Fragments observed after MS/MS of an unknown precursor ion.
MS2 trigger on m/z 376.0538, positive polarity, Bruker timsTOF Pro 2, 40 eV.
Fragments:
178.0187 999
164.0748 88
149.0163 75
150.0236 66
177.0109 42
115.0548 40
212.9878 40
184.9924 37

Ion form [M+H]+; neutral M computed as 376.0538 - 1.0073 = 375.0465.
How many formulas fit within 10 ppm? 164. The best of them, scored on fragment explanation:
C17H8F3N3O4 -0.4 ppm, 100%
C12H14N3O9P -0.6 ppm, 100%
C16H19Cl2NO3S +0.7 ppm, 100%
C17H8F3N3O4 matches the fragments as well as C16H19Cl2NO3S; still, the formula is C16H19Cl2NO3S (+0.7 ppm, RDBE 7).
Interpretation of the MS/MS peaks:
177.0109 C10H6ClO+, loss of C6H14ClNO2S
164.0748 C6H14NO2S+, loss of C10H6Cl2O
150.0236 C4H8NO3S+, loss of C12H12Cl2
149.0163 C9H6Cl+, loss of C7H14ClNO3S
115.0548 C9H7+, loss of C7H13Cl2NO3S
The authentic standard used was 4-[2-(3,4-dichlorophenyl)cyclopropanecarbonyl]-7-methyl-1lambda6,4-thiazepane-1,1-dione, C16H19Cl2NO3S, SMILES CC1CCN(C(=O)C2CC2c2ccc(Cl)c(Cl)c2)CCS1(=O)=O.
